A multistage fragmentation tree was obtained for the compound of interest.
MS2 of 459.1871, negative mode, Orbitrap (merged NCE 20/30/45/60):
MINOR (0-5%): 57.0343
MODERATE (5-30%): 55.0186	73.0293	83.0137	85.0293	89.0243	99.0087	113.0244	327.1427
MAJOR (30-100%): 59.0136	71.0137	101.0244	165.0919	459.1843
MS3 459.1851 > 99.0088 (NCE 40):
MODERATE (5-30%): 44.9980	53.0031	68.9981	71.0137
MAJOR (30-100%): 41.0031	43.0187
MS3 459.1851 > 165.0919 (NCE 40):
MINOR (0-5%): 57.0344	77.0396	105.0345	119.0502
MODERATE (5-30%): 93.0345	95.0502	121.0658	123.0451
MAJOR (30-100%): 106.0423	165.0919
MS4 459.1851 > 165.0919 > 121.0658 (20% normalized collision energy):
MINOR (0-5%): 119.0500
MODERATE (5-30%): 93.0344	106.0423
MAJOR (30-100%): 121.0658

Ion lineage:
C21H31O11- -(C17H28O8)-> C4H3O3-
C21H31O11- -(C11H18O9)-> C10H13O2- -(C2H4O)-> C8H9O-
adduct	[M-H]-
formula	C21H32O11
class	Fatty acyl glycosides
smiles	OC1C(COC2OCC(O)(CO)C2O)OC(OC(C)CCc2ccc(O)cc2)C(O)C1O
